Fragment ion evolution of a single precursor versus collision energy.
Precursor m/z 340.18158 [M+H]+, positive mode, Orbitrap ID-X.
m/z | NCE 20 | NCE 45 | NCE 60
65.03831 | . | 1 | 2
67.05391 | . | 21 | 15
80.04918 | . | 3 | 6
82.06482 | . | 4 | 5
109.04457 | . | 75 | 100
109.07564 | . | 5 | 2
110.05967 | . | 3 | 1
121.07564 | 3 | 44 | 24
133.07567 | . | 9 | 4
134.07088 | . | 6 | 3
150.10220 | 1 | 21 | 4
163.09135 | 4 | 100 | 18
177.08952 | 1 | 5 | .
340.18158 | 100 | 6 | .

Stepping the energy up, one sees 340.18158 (C20H23FN3O+) lose its lead to 109.04457 (C7H6F+).
FORMULA	C20H22FN3O
SMILES	Cc1ncc2c(n1)CCN(C(=O)C1(c3cccc(F)c3)CCCC1)C2
